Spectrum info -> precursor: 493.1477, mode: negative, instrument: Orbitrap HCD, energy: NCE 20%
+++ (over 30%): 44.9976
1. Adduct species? [M+HCOO]-
2. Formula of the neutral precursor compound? C20H22F2N6O2S
3. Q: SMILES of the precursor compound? Cc1ccc(S(=O)(=O)N2CCN(Cc3nnnn3-c3ccc(F)c(F)c3)CC2)c(C)c1
